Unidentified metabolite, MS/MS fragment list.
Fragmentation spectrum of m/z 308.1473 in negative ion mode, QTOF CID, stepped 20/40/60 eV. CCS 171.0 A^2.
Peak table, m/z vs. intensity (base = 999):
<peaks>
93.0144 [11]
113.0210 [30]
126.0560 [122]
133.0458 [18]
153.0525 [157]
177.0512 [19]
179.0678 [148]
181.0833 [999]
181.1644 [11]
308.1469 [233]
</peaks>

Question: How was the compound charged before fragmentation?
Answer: [M-H]-
Question: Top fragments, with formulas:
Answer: 181.0833 C11H11F2-, 179.0678 C11H9F2-, 153.0525 C9H7F2-, 126.0560 C6H8NO2-, 113.0210 C6H3F2-
Question: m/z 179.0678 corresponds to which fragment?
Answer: C11H9F2-
Question: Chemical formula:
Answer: C17H21F2NO2
Question: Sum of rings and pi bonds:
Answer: 7
Question: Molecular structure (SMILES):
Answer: O=C(NC1CCCC1O)C1(c2cc(F)cc(F)c2)CCCC1
